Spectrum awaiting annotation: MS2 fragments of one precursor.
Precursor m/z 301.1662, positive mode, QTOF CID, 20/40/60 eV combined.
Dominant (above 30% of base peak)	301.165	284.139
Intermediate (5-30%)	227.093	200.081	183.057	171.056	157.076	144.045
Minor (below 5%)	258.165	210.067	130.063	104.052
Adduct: [M+H]+
Formula: C16H20N4O2
Groups: amide; benzene ring; pyrazole
Smiles: CC(C)CNC(=O)Cn1cc(C(N)=O)c(-c2ccccc2)n1
